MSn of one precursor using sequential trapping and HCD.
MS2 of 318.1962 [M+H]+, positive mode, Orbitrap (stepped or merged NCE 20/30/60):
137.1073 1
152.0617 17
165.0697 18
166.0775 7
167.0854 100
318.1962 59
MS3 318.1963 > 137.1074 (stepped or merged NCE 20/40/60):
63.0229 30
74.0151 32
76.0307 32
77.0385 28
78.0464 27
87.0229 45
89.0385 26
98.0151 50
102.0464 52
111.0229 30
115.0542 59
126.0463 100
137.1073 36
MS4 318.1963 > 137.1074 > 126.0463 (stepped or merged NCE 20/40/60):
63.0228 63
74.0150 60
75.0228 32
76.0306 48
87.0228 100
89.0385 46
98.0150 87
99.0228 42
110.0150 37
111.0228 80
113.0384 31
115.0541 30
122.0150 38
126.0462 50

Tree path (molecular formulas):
C21H24N3+ -(C13H11N)-> C8H13N2+
Elemental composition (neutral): C21H23N3. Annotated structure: Cc1cnn(CC2CN(C(c3ccccc3)c3ccccc3)C2)c1.
